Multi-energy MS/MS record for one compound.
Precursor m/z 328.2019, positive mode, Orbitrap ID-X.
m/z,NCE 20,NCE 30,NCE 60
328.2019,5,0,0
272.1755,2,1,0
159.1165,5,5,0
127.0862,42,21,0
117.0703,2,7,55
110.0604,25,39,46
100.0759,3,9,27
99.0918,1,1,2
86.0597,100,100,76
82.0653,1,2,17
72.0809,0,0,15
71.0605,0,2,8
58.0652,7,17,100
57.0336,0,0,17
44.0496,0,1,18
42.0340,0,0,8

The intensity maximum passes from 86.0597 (C4H8NO+) at low energy to 58.0652 (C3H8N+) at high energy.
{"adduct": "[M+H]+", "formula": "C19H25N3O2", "smiles": "CCc1onc(C)c1NC(=O)NCC1CCc2ccccc2CC1"}
